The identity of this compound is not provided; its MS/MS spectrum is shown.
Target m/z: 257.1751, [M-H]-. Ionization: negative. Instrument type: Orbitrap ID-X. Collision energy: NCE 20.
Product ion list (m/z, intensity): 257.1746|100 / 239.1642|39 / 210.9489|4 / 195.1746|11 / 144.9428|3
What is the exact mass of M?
258.1831
Ion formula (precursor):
C14H25O4-
What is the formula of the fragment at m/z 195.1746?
C13H23O-
Best-fit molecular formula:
C14H26O4
Rings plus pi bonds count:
2
What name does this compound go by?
Tetradecanedioic acid
Enter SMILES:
O=C(O)CCCCCCCCCCCCC(=O)O
Organism(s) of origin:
Pinus radiata, Arabidopsis thaliana
